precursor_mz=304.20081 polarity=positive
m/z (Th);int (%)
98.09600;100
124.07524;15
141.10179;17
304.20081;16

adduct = [M+H]+
formula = C17H25N3O2
smiles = CCCOc1ccc(C=NNC(=O)CN2CCCCC2)cc1
instrument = Orbitrap ID-X
collision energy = NCE 30%
